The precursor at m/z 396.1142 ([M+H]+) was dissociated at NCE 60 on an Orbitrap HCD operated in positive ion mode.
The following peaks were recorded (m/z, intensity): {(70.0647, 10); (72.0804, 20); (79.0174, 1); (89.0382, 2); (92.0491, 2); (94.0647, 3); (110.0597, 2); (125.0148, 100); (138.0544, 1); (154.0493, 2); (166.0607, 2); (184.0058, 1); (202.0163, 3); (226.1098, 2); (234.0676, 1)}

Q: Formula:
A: C18H22ClN3O3S
Q: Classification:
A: Organic acids and derivatives > Carboxylic acids and derivatives > Carboxylic acid derivatives
Q: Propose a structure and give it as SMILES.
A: N(Cc1ccccc1Cl)C(=O)c1[nH]c(C)c(S(=O)(=O)N2CCCC2)c1C
Q: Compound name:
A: N-[(2-CHLOROPHENYL)METHYL]-3,5-DIMETHYL-4-(PYRROLIDINE-1-SULFONYL)-1H-PYRROLE-2-CARBOXAMIDE
